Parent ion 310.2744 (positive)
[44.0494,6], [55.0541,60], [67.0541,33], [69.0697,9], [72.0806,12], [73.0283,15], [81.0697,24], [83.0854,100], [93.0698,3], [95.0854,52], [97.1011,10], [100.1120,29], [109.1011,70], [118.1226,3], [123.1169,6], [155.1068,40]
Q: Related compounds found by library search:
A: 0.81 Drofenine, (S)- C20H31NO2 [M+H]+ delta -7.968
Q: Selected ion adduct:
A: [M+H]+
Q: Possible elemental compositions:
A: C19H35NO2 (+1.1 ppm)
Q: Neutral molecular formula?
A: C19H35NO2
Q: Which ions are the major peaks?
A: 155.1068 C9H15O2+; 109.1011 C8H13+; 100.1120 C6H14N+; 95.0854 C7H11+; 83.0854 C6H11+; 81.0697 C6H9+; 67.0541 C5H7+; 55.0541 C4H7+
Q: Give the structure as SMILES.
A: CCN(CC)CCOC(=O)C1(C2CCCCC2)CCCCC1
Q: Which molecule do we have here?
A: dicyclomine
Q: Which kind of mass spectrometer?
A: Orbitrap ID-X
Q: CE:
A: NCE 60%
